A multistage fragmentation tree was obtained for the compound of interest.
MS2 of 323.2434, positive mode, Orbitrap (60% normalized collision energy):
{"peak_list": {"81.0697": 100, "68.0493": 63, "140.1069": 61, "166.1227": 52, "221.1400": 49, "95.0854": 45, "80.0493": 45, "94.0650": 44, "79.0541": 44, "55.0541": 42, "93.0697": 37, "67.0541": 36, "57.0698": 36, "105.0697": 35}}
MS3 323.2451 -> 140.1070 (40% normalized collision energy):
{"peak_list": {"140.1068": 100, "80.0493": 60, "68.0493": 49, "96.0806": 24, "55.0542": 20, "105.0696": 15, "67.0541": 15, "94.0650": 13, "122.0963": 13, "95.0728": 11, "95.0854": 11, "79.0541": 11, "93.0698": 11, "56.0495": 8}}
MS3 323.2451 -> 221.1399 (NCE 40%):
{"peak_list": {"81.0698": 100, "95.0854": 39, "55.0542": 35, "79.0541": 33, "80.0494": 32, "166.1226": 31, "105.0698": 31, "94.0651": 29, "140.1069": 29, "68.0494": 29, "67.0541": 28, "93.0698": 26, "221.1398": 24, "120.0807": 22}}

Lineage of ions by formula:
C17H31N4O2+ -(C9H17N3O)-> C8H14NO+
C17H31N4O2+ -(C6H14O)-> C11H17N4O+
Adduct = [M+H]+
Formula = C17H30N4O2
Smiles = CCOCc1nnc(N2CCC(C3CCOC3)C2)n1CC(C)C
